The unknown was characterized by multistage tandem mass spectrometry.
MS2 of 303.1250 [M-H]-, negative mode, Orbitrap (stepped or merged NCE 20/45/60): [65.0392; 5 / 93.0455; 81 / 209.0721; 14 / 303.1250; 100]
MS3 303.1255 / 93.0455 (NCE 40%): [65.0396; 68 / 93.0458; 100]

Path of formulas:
C18H15N4O-, minus C13H10N2O gives C5H5N2-
formula: C18H16N4O
smiles: Cc1nnccc1C(=O)Nc1ccc(Cc2ccncc2)cc1
